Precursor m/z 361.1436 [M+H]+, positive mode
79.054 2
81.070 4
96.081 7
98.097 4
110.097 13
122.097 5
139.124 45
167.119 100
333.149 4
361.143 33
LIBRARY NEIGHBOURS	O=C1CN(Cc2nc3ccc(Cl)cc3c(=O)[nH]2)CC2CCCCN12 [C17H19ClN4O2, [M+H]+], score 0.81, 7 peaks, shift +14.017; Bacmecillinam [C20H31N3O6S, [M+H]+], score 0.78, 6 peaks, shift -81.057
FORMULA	C18H21ClN4O2
GROUPS	amide, lactam, tertiary amine, nitrile, benzene ring, piperazine, aryl chloride
SMILES	N#Cc1ccc(NC(=O)CCN2CC(=O)NC3CCCCC32)cc1Cl
INSTRUMENT	Bruker timsTOF Pro 2
COLLISION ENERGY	stepped 20/40/60 eV
CCS	197.1
